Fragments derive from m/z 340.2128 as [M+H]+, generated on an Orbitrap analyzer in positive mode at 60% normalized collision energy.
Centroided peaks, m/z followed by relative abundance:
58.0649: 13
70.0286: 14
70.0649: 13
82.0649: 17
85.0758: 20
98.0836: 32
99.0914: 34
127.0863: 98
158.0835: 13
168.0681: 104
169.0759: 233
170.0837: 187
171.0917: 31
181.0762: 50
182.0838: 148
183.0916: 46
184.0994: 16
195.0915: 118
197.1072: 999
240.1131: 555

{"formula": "C19H25N5O", "smiles": "CN1CCN(C(=O)N2CCC(c3ccc4cccnc4n3)CC2)CC1", "name": "2-[1-(4-methylpiperazine-1-carbonyl)piperidin-4-yl]-1,8-naphthyridine"}
